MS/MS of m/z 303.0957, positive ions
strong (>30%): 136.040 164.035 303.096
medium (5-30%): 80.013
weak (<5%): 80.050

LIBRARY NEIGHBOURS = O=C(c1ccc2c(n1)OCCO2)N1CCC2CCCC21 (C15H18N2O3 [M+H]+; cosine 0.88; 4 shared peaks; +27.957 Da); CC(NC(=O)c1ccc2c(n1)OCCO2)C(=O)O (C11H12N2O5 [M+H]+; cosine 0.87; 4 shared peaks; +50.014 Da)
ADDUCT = [M+H]+
NEUTRAL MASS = 302.0878
CANDIDATE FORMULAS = C8H19FN4O3S2 (+0.5 ppm), C13H13F3N2O3 (+2.0 ppm), C8H17ClF2N6S (-2.6 ppm), C10H20ClFN2O3S (+5.6 ppm), C9H20Cl2N4O3 (-9.3 ppm); 51 CHNOPSFCl formulas within 10 ppm
FORMULA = C13H13F3N2O3
SMILES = O=C(c1ccc2c(n1)OCCO2)N1CCC(C(F)(F)F)C1
INSTRUMENT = Bruker timsTOF Pro 2
COLLISION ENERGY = 20/40/60 eV combined
CCS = 160.5
